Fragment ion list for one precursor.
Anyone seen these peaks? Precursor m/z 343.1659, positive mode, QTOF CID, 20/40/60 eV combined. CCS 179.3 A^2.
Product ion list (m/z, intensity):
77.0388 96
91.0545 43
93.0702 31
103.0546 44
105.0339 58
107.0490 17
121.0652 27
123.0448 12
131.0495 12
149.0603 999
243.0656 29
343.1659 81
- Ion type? [M+H]+
- So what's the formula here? C19H22N2O4
- Structure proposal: c1ccc(CNC2CCN(C(=O)c3ccoc3)CC2)c2c1OCCO2
